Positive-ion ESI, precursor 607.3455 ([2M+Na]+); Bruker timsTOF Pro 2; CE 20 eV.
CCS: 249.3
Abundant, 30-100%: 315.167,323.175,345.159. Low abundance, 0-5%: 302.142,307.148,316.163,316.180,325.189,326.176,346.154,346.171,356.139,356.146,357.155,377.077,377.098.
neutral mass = 292.1787
formula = C16H24N2O3
